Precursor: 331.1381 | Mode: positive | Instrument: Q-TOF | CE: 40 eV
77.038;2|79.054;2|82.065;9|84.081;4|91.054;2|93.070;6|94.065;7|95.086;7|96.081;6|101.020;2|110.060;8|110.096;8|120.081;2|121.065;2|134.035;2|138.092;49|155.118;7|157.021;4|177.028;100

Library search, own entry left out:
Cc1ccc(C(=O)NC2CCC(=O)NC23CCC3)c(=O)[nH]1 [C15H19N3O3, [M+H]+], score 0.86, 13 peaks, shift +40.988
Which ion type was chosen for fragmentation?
[M+H]+
Possible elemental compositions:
C10H23ClN4O6 (+0.6 ppm), C14H17F3N4O2 (+1.4 ppm), C11H27ClN4OS2 (-2.0 ppm), C15H26Cl2F2O (-6.2 ppm), C14H23ClN4OS (+8.2 ppm); 58 CHNOPSFCl formulas within 10 ppm
Formula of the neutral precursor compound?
C14H17F3N4O2
Class-specific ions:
84.081 = tetrahydropyridinium (piperidine type)
Q: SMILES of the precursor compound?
Cc1[nH]nc(C(F)(F)F)c1C(=O)NC1CCC(=O)NC12CCC2
